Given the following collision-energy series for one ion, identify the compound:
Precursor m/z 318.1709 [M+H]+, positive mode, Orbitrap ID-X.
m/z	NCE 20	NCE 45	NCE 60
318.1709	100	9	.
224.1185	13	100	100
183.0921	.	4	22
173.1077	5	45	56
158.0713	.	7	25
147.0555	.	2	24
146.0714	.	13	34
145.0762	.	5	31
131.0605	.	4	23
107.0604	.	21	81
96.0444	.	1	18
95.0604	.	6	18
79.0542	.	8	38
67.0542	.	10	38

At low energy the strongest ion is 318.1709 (C19H20N5+), but at high energy 224.1185 (C14H14N3+) outgrows it.
What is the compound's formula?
C19H19N5
Structure, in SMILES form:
c1ccc(N2CC3CCN(c4cnc5ccccc5n4)C3C2)nc1
